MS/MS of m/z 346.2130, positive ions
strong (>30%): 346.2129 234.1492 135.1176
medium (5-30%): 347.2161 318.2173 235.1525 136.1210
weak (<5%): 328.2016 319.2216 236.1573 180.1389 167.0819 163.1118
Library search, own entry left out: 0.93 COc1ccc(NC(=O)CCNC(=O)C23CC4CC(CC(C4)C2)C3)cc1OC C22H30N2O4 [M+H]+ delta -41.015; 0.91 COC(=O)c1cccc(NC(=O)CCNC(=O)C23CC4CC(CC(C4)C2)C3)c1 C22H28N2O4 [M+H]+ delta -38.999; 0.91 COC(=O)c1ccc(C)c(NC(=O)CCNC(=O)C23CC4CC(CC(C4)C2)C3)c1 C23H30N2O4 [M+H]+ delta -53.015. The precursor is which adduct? [M+H]+. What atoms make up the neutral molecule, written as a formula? C19H27N3O3. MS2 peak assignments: 328.2016 C19H26N3O2+; 318.2173 C18H28N3O2+; 234.1492 C14H20NO2+; 135.1176 C10H15+. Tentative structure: O=C(CCNC(=O)C12CC3CC(CC(C3)C1)C2)Nc1c(C)noc1C. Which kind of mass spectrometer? Bruker timsTOF Pro 2. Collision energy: 20 eV. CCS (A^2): 191.3.
